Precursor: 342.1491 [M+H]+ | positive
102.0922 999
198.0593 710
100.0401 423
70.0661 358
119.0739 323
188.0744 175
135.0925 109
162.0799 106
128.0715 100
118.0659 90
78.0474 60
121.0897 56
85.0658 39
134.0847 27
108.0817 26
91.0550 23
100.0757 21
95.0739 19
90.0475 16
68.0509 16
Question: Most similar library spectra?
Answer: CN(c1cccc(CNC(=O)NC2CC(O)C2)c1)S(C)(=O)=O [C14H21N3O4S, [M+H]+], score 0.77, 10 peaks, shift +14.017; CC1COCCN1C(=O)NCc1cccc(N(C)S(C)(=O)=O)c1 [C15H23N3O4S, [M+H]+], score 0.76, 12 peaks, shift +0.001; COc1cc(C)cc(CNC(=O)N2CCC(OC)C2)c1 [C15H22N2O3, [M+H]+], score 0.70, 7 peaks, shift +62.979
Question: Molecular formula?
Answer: C15H23N3O4S
Question: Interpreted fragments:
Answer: 198.0593 C9H12NO2S+, 119.0739 C8H9N+, 102.0922 C5H12NO+, 100.0401 C4H6NO2+, 70.0661 C4H8N+
Question: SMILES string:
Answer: COC1CCN(C(=O)NCc2cccc(N(C)S(C)(=O)=O)c2)C1
Question: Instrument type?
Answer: Bruker timsTOF Pro 2
Question: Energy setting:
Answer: 40 eV
Question: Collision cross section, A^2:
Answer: 173.5
